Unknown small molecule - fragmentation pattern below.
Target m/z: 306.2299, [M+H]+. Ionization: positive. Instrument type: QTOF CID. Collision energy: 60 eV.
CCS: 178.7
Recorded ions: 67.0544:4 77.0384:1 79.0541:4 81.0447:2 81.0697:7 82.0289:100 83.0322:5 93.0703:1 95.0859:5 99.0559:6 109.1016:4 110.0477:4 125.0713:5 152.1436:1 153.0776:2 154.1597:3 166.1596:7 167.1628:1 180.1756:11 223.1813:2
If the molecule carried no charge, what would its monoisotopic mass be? 305.2216. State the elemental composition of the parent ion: C16H28N5O+. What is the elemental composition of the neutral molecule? C16H27N5O. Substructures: amide, tertiary amine, piperidine. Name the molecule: N-(2-{3-azaspiro[5.5]undecan-3-yl}ethyl)-1-methyl-1H-1,2,3-triazole-4-carboxamide. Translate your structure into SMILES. C1CCC2(CC1)CCN(CCNC(=O)c1cn(C)nn1)CC2.
